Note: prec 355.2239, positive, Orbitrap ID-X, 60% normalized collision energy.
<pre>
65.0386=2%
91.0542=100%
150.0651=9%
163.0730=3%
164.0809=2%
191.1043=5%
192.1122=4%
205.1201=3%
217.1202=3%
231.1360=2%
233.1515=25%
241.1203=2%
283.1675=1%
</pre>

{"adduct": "[M+H]+", "candidate_formulas": "C19H26N6O (-0.5 ppm), C16H35O6P (-1.4 ppm), C17H36FO2PS (+2.4 ppm), C16H32F2N2O2S (+3.9 ppm); 17 CHNOPSFCl formulas within 5 ppm", "formula": "C19H26N6O", "precursor_ion": "C19H27N6O+", "smiles": "CCCn1cnc2c(NCc3ccccc3)nc(NC(CC)CO)nc21", "name": "Ca2+ channel agonist 1"}
